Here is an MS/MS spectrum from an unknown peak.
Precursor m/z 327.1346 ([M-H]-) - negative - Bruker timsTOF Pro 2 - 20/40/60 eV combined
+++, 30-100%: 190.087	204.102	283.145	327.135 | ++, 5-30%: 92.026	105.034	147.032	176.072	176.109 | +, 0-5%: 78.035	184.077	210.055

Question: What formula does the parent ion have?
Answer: C18H19N2O4-
Question: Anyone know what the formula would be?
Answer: C18H20N2O4
Question: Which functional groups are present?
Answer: carboxylic acid; amide; benzene ring; pyridine
Question: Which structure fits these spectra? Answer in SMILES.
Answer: CC(C)C(NC(=O)c1cccc(OCc2cccnc2)c1)C(=O)O
